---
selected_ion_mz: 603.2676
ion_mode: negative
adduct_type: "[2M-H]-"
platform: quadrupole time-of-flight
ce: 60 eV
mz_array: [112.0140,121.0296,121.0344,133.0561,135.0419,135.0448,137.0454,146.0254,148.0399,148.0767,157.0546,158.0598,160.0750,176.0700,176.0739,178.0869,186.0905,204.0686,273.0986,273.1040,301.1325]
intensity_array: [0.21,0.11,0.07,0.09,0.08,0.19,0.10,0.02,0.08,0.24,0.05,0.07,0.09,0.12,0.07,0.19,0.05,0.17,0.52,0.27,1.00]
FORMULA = C15H18N4O3
SMILES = CCn1nncc1C(=O)N1CCOC(c2cccc(O)c2)C1
NAME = 3-[4-(1-ethyl-1H-1,2,3-triazole-5-carbonyl)morpholin-2-yl]phenol
